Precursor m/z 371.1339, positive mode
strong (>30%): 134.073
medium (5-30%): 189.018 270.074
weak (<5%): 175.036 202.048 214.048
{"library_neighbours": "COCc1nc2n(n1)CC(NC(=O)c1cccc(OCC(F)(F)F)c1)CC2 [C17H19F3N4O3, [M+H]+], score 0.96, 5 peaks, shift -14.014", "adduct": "[M+H]+", "formula": "C16H17F3N4O3", "smiles": "COCc1nc2n(n1)CC(NC(=O)c1ccc(OC(F)(F)F)cc1)CC2", "name": "N-[2-(methoxymethyl)-5H,6H,7H,8H-[1,2,4]triazolo[1,5-a]pyridin-6-yl]-4-(trifluoromethoxy)benzamide", "instrument": "Bruker timsTOF Pro 2", "collision_energy": "40 eV", "ccs": "187.6"}
